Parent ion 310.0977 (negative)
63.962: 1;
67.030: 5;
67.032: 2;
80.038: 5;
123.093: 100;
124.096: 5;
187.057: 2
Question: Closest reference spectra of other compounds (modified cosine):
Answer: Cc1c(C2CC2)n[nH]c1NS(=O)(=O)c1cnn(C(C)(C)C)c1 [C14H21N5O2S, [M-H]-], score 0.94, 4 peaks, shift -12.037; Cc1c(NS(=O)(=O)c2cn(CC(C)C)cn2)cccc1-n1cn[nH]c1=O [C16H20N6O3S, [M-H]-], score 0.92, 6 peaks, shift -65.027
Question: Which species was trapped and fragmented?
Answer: [M-H]-
Question: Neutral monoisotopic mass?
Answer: 311.1052
Question: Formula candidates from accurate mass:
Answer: C12H17N5O3S (-0.8 ppm), C9H19Cl2N7O (+7.0 ppm), C9H16ClF2N7O (-7.4 ppm), C10H19F5NO2P (-7.7 ppm); 41 CHNOPSFCl formulas within 10 ppm
Question: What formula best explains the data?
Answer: C12H17N5O3S
Question: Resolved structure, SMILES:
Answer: c1(S(=O)(=O)Nc2noc(C3CC3)n2)cn(CC(C)C)cn1
Question: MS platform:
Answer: Bruker timsTOF Pro 2
Question: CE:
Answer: 60 eV
Question: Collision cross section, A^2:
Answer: 177.5
